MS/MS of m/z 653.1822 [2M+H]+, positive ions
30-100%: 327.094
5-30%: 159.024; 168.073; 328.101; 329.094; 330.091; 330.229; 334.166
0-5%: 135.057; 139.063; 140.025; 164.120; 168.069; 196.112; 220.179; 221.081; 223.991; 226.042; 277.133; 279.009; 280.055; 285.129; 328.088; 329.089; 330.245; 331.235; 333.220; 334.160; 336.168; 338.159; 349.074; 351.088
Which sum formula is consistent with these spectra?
C13H18N4O2S2
What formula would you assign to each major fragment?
327.094 C13H19N4O2S2+
Calc. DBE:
7
Translate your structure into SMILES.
CCn1cc(S(=O)(=O)Nc2nc3c(s2)CC(C)CC3)cn1
What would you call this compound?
1-ethyl-N-(6-methyl-4,5,6,7-tetrahydro-1,3-benzothiazol-2-yl)-1H-pyrazole-4-sulfonamide
MS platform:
Bruker timsTOF Pro 2
Which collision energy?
stepped 20/40/60 eV
CCS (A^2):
244.7
